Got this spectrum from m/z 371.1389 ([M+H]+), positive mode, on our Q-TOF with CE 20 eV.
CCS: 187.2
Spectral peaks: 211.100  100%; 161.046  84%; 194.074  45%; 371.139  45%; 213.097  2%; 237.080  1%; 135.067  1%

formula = C18H19ClN6O
name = 1-[1-(2-chlorophenyl)piperidin-3-yl]-3-{[1,2,4]triazolo[1,5-a]pyridin-2-yl}urea
smiles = O=C(Nc1nc2ccccn2n1)NC1CCCN(c2ccccc2Cl)C1
